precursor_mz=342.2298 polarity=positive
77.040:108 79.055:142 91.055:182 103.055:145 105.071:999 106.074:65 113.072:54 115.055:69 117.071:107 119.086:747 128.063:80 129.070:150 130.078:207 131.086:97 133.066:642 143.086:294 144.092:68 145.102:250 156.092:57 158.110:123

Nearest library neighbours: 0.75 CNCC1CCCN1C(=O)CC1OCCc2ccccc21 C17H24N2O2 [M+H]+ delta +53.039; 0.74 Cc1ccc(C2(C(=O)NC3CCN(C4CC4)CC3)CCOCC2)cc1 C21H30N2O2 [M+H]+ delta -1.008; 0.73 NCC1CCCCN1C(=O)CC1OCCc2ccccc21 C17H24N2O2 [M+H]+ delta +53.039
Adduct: [M+H]+
What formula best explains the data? C19H27N5O
Give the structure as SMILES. Cc1cccc(C2CCCCN2C(=O)NC(C)Cn2cncn2)c1C
Record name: 2-(2,3-dimethylphenyl)-N-[1-(1H-1,2,4-triazol-1-yl)propan-2-yl]piperidine-1-carboxamide
Instrument: Bruker timsTOF Pro 2
Which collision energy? 60 eV
Collision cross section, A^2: 179.2
